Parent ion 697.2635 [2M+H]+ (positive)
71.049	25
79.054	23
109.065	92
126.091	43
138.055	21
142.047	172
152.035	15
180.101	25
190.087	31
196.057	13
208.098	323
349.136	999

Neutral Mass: 348.1285
Formula: C18H18F2N2O3
Precursor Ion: C36H37F4N4O6+
Smiles: C#CC(NC(=O)C1CC(=O)N(c2ccc(F)c(F)c2)C1)C1CCCO1
Instrument: Bruker timsTOF Pro 2
Collision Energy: stepped 20/40/60 eV
Ccs: 257.1
